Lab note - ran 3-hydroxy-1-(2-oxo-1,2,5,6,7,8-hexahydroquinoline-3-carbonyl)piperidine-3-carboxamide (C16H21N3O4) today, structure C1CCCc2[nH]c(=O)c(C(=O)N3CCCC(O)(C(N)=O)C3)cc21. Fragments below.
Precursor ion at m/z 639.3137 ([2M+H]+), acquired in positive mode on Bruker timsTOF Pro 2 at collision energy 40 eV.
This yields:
**≤ 5 %** 194.0806, 275.1394 [C15H19N2O3+]
**5–30 %** 127.0869 [C6H11N2O+], 176.0673, 176.0712 [C10H10NO2+]
**> 30 %** 320.1608 [C16H22N3O4+]
